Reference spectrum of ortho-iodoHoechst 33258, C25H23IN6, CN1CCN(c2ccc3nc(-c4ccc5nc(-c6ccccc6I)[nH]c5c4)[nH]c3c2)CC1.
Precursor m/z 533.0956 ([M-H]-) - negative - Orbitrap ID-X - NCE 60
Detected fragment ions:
- major (>30%): 126.9046 [I-] / 405.1823 [C25H21N6-]
- moderate (5-30%): 321.1035 / 334.1089 [C21H12N5-] / 346.1085 / 406.1900 [C25H22N6-] / 474.0213 [C22H13IN5-]
